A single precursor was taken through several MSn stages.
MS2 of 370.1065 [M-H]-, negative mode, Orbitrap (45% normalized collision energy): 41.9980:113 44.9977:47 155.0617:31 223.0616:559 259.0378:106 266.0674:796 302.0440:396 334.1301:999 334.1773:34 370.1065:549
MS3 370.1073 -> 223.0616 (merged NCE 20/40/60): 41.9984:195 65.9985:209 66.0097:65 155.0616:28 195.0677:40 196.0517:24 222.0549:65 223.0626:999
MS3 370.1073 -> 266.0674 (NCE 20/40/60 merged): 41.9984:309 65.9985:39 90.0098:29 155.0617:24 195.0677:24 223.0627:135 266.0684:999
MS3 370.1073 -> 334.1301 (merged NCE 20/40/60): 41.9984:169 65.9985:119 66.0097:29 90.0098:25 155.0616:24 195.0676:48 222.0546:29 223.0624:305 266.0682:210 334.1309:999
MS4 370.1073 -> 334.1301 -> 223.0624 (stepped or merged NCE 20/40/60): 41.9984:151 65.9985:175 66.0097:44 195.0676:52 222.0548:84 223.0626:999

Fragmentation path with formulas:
C18H17ClN5O2- -(C5H9Cl)-> C13H8N5O2-
C18H17ClN5O2- -(ClH)-> C18H16N5O2-
FORMULA: C18H18ClN5O2
SMILES: O=c1[nH]c2nc(NCc3ccccc3Cl)ncc2c(=O)n1C1CCCC1
